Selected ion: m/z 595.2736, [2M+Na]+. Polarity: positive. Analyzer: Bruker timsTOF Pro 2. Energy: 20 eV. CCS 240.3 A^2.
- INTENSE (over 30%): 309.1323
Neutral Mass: 286.1430
Formula: C15H18N4O2
Precursor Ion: C30H36N8NaO4+
Fragments: 309.1323 C15H18N4NaO2+
